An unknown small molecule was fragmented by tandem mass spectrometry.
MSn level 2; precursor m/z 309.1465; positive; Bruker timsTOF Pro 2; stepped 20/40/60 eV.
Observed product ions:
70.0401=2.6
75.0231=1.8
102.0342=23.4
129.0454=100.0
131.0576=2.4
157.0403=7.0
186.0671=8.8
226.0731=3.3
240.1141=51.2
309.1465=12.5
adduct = [M+H]+
formula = C16H16N6O
smiles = O=C(c1cnc2ccccc2n1)N1CCC(n2cncn2)CC1
